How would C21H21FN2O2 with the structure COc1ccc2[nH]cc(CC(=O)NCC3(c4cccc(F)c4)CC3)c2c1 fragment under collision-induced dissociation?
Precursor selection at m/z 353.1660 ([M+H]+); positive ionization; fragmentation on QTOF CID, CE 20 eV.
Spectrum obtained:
149.076 11 C10H10F+
160.076 100 C10H10NO+
166.103 29 C10H13FN+
188.071 4 C11H10NO2+
205.098 7 C11H13N2O2+
308.145 7
353.166 11 C21H22FN2O2+
